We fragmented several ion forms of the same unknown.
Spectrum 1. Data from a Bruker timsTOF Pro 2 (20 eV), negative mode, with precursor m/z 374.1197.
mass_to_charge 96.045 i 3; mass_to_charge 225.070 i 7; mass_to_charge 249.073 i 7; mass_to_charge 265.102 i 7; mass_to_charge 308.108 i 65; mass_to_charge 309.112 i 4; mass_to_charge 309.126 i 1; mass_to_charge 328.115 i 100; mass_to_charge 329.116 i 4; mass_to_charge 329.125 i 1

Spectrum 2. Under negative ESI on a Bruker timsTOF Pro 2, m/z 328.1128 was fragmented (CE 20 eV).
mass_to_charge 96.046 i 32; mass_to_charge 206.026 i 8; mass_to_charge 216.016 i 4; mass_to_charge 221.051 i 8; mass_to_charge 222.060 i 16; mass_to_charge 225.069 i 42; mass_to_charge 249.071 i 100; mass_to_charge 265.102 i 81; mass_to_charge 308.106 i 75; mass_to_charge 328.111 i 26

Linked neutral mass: 329.1215 from 374.1197 as [M+HCOO]-; 329.1201 from 328.1128 as [M-H]-
formula	C14H20FN3O3S
fragments	from the [M-H]- precursor, 308.106 C14H18N3O3S-
smiles	CN(C)S(=O)(=O)c1cccc(CN2CC(F)CC2C(N)=O)c1
